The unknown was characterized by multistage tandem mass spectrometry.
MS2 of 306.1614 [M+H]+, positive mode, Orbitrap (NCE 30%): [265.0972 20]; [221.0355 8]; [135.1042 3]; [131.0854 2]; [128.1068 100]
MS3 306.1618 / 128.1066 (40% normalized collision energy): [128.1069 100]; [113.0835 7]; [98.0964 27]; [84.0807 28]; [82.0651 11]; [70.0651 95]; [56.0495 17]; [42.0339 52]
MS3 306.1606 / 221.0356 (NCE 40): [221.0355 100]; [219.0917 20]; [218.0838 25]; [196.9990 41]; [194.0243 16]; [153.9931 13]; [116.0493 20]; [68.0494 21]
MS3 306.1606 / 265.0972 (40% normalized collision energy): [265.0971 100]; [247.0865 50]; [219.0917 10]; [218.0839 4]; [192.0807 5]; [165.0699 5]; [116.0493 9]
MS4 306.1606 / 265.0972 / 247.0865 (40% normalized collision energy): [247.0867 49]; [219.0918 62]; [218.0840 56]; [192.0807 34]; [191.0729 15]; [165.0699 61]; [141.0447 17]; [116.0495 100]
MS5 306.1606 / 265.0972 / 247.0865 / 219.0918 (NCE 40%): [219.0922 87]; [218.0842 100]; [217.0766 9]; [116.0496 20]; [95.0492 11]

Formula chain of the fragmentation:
C16H21FN3O2+, minus C9H7FN2O gives C7H14NO+
C16H21FN3O2+, minus FH8N gives C16H13N2O2+, minus H2O gives C16H11N2O+, minus CO gives C15H11N2+
Formula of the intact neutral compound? C16H20FN3O2
Can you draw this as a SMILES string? Cc1cc(-c2noc(C(C)N3CCOC(C)C3)n2)ccc1F
